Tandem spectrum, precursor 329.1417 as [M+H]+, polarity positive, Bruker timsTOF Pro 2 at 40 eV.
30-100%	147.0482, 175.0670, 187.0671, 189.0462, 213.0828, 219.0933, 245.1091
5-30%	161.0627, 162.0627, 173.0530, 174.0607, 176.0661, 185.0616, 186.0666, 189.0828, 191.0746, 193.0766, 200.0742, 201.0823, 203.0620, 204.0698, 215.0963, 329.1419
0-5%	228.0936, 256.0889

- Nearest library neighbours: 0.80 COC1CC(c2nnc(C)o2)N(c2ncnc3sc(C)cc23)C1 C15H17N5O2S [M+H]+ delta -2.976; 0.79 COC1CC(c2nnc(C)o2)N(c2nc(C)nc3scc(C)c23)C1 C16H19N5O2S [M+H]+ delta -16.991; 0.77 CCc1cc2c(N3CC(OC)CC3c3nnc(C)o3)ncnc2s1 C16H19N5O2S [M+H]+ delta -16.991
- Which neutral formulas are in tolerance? C15H22FN2O3P (-2.4 ppm), C17H17FN4O2 (+2.6 ppm), C15H25N2O2PS (-9.2 ppm); 51 CHNOPSFCl formulas within 10 ppm
- Based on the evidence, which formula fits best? C17H17FN4O2
- Give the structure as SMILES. c12cc(F)ccc1c(N1CC(OC)CC1c1nnc(C)o1)ccn2
